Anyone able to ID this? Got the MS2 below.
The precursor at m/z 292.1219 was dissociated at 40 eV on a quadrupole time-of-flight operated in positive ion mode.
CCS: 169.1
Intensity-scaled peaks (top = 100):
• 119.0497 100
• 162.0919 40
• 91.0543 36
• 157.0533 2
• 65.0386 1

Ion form [M+H]+; neutral M computed as 292.1219 - 1.0073 = 291.1146.
Taking C15H18ClN3O from the 28 candidates at 10 ppm (+2.7 ppm error, RDBE 8).
Explaining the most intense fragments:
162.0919 C10H12NO+, loss of C5H7ClN2
119.0497 C8H7O+, loss of C7H12ClN3
91.0543 C7H7+, loss of C8H12ClN3O
Annotation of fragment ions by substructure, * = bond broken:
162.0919 *CCNC(=O)c1ccc(C)cc1
119.0497 *C(=O)c1ccc(C)cc1
91.0543 *c1ccc(C)cc1
These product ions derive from Cc1ccc(C(=O)NCCn2nc(C)c(Cl)c2C)cc1, molecular formula C15H18ClN3O.
